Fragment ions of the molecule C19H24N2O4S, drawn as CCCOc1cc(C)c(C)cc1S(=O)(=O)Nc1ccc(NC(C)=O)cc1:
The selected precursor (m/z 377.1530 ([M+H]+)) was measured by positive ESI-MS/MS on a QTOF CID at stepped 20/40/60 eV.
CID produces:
strong (>30%): 107.0598 [C6H7N2+] 108.0685 [C6H8N2+] 123.0559 149.0715 [C8H9N2O+] 150.0794 [C8H10N2O+] 165.0667
medium (5-30%): 80.0497 95.0608 121.0723 122.0692 169.0323 [C8H9O2S+] 213.0335 335.1056 [C16H19N2O4S+]
weak (<5%): 133.0765 [C8H9N2+] 141.0379 [C7H9OS+] 164.1198 [C11H16O+] 377.1530 [C19H25N2O4S+]
Collision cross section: 192.8
